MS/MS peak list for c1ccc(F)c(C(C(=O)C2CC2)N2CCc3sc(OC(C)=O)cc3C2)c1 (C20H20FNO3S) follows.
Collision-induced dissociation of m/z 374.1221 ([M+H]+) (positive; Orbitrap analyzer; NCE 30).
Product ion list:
+++ >30%: m/z 206.0979 [C12H13FNO+],177.0714 [C11H10FO+]
++ 5-30%: m/z 149.0763 [C10H10F+]
+ <5%: m/z 135.0607 [C9H8F+]
